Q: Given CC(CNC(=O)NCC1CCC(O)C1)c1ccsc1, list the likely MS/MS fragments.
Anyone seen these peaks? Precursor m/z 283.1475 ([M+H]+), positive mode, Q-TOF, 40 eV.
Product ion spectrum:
MAJOR, > 30 %: 81.070 [C6H9+] 97.011 [C5H5S+] 125.043 [C7H9S+]
MODERATE, 5–30 %: 79.055 [C6H7+] 98.097 [C6H12N+] 116.108 [C6H14NO+]
MINOR, ≤ 5 %: 85.011 [C4H5S+] 91.055 127.039
